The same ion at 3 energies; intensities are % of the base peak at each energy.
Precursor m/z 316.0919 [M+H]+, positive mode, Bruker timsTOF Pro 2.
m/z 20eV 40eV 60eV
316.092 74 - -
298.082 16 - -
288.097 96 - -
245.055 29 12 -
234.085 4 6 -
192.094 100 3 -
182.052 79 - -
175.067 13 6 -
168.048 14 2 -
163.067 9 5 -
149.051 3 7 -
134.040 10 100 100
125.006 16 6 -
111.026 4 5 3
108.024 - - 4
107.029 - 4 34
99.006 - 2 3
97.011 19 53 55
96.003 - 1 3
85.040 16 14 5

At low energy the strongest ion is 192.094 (C10H11FN3+), but at high energy 134.040 (C8H5FN+) outgrows it.
Q: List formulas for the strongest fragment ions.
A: 298.082 C16H13FN3S+; 288.097 C15H15FN3S+; 245.055 C13H10FN2S+; 192.094 C10H11FN3+; 182.052 C8H10N2OS+; 175.067 C10H8FN2+; 168.048 C8H10NOS+; 134.040 C8H5FN+
Q: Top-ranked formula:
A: C16H14FN3OS
Q: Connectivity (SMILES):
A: N#Cc1ccc(F)c(CN2CCNC(=O)C2c2cccs2)c1
